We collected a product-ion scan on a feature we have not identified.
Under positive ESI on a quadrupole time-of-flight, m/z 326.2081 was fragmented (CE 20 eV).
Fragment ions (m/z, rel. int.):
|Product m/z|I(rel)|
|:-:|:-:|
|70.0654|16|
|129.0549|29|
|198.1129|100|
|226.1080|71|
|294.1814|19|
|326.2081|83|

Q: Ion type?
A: [M+H]+
Q: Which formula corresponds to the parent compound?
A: C16H27N3O4
Q: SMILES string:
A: COC(=O)CC(C)C(=O)N1CCCC1C(=O)N1CCN(C)CC1
